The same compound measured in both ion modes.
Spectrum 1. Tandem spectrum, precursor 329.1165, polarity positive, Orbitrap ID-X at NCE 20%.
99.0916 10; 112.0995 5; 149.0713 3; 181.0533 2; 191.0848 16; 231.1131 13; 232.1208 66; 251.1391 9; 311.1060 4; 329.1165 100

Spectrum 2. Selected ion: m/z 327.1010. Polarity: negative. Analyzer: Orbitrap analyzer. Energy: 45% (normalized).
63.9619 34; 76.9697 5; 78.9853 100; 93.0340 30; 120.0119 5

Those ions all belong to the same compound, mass 328.1092 from 329.1165 as [M+H]+; 328.1083 from 327.1010 as [M-H]-.
Question: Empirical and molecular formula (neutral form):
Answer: C14H20N2O5S
Question: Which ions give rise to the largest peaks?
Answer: from the [M-H]- precursor, 120.0119 C3H6NO2S-; 93.0340 C6H5O-; 78.9853 CH3O2S-; 76.9697 CHO2S-; 63.9619 O2S-
Question: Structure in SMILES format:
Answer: CS(=O)(=O)N1CCN(CCOc2cccc(C(=O)O)c2)CC1
